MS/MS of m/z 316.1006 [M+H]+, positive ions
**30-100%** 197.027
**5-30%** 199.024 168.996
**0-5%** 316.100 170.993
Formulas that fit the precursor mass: C17H17NO3S (+1.3 ppm), C11H18N5O2PS (+4.6 ppm), C10H20ClFN3O3P (+5.8 ppm), C9H16ClF2N5O3 (+7.5 ppm); 49 CHNOPSFCl formulas within 10 ppm. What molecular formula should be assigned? C17H17NO3S. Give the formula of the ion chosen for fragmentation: C17H18NO3S+. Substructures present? amide, sulfone, benzene ring. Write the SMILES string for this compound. CCS(=O)(=O)c1ccccc1C(=O)N1CCc2ccccc21. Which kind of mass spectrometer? Bruker timsTOF Pro 2. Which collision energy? 20 eV. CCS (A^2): 165.8.
